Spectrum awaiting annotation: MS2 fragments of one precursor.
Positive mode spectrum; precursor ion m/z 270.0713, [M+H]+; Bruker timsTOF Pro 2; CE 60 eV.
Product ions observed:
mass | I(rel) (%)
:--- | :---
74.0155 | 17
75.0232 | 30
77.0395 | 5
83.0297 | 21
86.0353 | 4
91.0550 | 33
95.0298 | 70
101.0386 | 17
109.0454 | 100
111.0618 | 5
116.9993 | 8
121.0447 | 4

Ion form [M+H]+; neutral M computed as 270.0713 - 1.0073 = 269.0640.
Mass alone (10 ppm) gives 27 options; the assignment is C11H12FN3O2S, error +2.2 ppm, RDBE 7.
Assign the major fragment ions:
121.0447 C8H6F+, loss of C3H7N3O2S
111.0618 C7H8F+, loss of C4H5N3O2S
109.0454 C7H6F+, loss of C4H7N3O2S; fluorobenzyl
101.0386 C8H5+, loss of C3H8FN3O2S
95.0298 C6H4F+, loss of C5H9N3O2S
83.0297 C5H4F+, loss of C6H9N3O2S
75.0232 C6H3+, loss of C5H10FN3O2S
Matched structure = 4-[2-(3-fluorophenoxy)ethyl]-3-methanesulfinyl-4H-1,2,4-triazole, C11H12FN3O2S, CS(=O)c1nncn1CCOc1cccc(F)c1
